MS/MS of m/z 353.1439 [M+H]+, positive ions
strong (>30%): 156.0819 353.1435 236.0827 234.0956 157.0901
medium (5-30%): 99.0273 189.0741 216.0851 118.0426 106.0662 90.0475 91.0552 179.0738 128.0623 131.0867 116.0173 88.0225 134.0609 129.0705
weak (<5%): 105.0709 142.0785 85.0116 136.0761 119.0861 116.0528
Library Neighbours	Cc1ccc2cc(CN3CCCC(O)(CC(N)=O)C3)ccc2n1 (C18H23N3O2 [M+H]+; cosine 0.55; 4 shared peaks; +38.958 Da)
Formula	C19H20N4OS
Smiles	O=C(NC1CCSCC1)c1ccc(Cn2nnc3ccccc32)cc1
Instrument	Bruker timsTOF Pro 2
Collision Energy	20/40/60 eV combined
Ccs	198.8
